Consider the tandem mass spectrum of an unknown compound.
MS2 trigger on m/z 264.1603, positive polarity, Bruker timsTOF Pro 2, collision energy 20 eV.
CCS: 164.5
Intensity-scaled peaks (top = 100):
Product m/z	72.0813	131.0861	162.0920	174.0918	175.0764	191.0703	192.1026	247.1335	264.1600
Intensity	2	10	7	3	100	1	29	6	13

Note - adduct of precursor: [M+H]+
Neutral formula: C15H21NO3
Best-matching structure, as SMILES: CC(C)(CO)NC(=O)c1cccc(C2CCOC2)c1
Record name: N-(1-hydroxy-2-methylpropan-2-yl)-3-(oxolan-3-yl)benzamide
